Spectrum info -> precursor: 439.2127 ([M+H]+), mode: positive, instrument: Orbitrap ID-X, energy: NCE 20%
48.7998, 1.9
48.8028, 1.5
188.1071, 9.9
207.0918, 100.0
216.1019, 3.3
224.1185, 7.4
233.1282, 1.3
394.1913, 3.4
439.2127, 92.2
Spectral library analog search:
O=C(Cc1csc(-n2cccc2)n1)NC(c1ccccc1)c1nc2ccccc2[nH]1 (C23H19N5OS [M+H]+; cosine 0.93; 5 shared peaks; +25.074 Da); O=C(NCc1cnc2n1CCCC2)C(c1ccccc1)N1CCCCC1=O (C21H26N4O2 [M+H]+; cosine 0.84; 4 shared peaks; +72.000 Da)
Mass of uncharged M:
438.2056
What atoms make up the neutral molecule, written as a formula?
C27H26N4O2
Identify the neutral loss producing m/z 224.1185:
C13H13NO2
Unsaturation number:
17
What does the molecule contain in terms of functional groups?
amide, methoxy, benzene ring, indole, imidazole
Structural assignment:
COCCn1cc(CC(=O)NC(c2ccccc2)c2nc3ccccc3[nH]2)c2ccccc21
